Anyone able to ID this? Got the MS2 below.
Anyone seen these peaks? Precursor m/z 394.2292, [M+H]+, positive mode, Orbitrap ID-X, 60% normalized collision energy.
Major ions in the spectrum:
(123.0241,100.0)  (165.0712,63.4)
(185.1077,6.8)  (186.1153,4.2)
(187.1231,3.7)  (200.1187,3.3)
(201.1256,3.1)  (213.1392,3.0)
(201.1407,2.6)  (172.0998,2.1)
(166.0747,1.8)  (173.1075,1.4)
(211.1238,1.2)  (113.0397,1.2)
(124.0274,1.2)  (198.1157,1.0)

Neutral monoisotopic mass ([M+H]+): 394.2292 - 1.0073 = 393.2219 Da
Mass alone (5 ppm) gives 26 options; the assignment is C24H28FN3O, error +0.7 ppm, RDBE 12.
Subformula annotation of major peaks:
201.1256 C12H15N3+, loss of C12H14FO
200.1187 C12H14N3+, loss of C12H15FO
187.1231 C12H15N2+, loss of C12H14FNO
186.1153 C12H14N2+, loss of C12H15FNO
185.1077 C12H13N2+, loss of C12H16FNO
165.0712 C10H10FO+, loss of C14H19N3
123.0241 C7H4FO+, loss of C17H25N3
Bond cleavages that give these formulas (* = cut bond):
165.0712 *CCCC(=O)c1ccc(F)cc1
123.0241 *C(=O)c1ccc(F)cc1
What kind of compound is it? Carbonyl compounds
So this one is lumateperone, C24H28FN3O, with SMILES CN1CCN2c3c(cccc31)C1CN(CCCC(=O)c3ccc(F)cc3)CCC12.
